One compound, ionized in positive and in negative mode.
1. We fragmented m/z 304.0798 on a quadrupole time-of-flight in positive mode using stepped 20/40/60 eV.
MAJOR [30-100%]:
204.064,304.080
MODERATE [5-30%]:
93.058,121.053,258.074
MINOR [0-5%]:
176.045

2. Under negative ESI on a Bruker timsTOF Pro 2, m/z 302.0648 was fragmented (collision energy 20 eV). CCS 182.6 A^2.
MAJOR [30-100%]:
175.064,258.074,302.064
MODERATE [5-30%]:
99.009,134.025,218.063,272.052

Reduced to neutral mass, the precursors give 303.0725 from 304.0798 as [M+H]+, 303.0721 from 302.0648 as [M-H]-.
Question: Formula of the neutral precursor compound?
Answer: C13H12F3NO4
Question: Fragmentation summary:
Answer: from the [M+H]+ precursor, 258.074 C12H11F3NO2+, 204.064 C9H9F3NO+
Question: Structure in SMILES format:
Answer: c1cc(N2CC(C(=O)O)CC2=O)ccc1OCC(F)(F)F
